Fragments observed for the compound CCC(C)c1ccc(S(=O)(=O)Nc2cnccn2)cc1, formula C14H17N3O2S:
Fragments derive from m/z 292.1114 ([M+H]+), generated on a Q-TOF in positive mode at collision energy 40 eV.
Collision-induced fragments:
high (30-100%): 91.055 [C7H7+], 105.071 [C8H9+], 133.102 [C10H13+]. mid (5-30%): 79.057, 93.070, 95.048, 115.056 [C9H7+], 117.070 [C9H9+], 118.078 [C9H10+], 131.086 [C10H11+], 160.113, 161.109, 170.072. low (0-5%): 77.040 [C6H5+], 94.040 [C4H4N3+], 103.055 [C8H7+], 107.086 [C8H11+], 198.102.
CCS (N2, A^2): 171.6
